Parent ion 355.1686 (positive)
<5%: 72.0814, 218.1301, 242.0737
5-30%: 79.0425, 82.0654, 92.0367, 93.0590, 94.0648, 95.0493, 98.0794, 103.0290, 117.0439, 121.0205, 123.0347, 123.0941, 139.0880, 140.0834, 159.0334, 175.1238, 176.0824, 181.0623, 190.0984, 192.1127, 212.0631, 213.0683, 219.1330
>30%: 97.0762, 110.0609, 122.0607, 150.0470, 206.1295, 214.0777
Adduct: [M+H]+
Neutral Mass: 354.1604
Formula: C18H19FN6O
Rdbe: 12
Smiles: N#Cc1cnc(N2CCC(c3cc(O)nc(N4CCCC4)n3)C2)c(F)c1
Instrument: Bruker timsTOF Pro 2
Collision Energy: 60 eV
Ccs: 184.5
